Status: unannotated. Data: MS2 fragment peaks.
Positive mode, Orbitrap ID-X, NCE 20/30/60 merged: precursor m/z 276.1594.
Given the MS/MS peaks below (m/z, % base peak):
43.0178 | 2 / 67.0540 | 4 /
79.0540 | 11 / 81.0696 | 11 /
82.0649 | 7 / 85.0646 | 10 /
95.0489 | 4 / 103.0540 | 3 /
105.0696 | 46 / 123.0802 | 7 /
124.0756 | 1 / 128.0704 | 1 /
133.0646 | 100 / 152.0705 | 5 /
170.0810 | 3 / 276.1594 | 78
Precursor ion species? [M+H]+. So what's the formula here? C16H21NO3. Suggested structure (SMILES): Cc1cccc(C(=O)N2CCC(CC(=O)O)CC2)c1C.
